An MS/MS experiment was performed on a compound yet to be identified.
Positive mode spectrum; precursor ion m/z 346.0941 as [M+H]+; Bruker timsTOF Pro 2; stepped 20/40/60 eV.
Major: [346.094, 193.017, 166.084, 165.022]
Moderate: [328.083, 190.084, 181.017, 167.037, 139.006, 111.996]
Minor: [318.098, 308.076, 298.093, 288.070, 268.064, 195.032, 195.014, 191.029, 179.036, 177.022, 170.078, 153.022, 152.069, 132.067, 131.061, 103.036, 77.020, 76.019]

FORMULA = C15H15ClF3N3O
SMILES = O=c1cc(CN2CCCC(C(F)(F)F)C2)nc2ccc(Cl)cn12
